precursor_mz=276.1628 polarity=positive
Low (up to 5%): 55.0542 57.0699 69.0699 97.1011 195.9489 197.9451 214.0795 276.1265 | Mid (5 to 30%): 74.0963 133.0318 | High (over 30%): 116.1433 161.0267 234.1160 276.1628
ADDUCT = [M+H]+
CANDIDATE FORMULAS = C13H25NO3S (0.0 ppm), C11H19F2N5O (-0.9 ppm), C14H18FN5 (+3.3 ppm), C13H23ClFN3 (-3.4 ppm)
FORMULA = C13H25NO3S
FRAGMENTS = 234.1160 C10H20NO3S+, 161.0267 C6H9O3S+, 116.1433 C7H18N+
SMILES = S1(=O)(=O)CCC(C(=O)N(CC(C)C)C(C)C)CC1
INSTRUMENT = Orbitrap ID-X
COLLISION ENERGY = NCE 20%
